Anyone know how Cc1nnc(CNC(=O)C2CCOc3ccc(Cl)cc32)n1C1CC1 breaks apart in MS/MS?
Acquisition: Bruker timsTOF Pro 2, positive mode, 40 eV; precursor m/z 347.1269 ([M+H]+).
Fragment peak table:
WEAK, ≤ 5 % | 103.054 [C8H7+]
MEDIUM, 5–30 % | 84.056 [C3H6N3+]	96.056 [C4H6N3+]	131.049 [C9H7O+]	132.058	139.032 [C8H8Cl+]	165.012 [C9H6ClO+]	207.057
STRONG, > 30 % | 124.087 [C6H10N3+]	136.088 [C7H10N3+]	153.114 [C7H13N4+]	167.026 [C9H8ClO+]
